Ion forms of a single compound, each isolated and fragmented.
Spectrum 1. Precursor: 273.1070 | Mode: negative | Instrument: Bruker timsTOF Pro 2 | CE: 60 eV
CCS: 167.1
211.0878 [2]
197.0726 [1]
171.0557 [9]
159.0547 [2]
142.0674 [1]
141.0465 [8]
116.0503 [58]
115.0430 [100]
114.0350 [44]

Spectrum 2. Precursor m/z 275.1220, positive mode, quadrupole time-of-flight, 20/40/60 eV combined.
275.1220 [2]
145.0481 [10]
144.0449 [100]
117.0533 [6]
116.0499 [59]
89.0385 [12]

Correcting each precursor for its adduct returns 274.1143 from 273.1070 as [M-H]-; 274.1147 from 275.1220 as [M+H]+.
Assigned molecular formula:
C15H18N2OS
Which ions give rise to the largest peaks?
from the [M-H]- precursor, 171.0557 C10H7N2O-; 141.0465 C9H5N2-; 116.0503 C8H6N-; 115.0430 C8H5N-; 114.0350 C8H4N-
Suggested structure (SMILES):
CC1SCCN(C(=O)c2ccc3cc[nH]c3c2)C1C
